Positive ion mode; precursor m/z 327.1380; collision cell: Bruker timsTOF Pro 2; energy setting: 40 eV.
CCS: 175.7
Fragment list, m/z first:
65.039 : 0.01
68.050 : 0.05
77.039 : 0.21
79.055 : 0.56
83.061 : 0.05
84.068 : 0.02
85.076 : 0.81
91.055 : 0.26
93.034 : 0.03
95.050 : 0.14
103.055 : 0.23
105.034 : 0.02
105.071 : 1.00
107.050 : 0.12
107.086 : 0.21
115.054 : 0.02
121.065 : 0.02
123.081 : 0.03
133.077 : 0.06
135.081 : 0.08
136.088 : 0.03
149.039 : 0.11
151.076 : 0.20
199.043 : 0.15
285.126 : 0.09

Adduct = [M+H]+
Formula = C15H22N2O4S
Smiles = CCc1ccc(OC)c(S(=O)(=O)N2CCN(C(C)=O)CC2)c1
Name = 1-[4-(5-ethyl-2-methoxybenzenesulfonyl)piperazin-1-yl]ethan-1-one
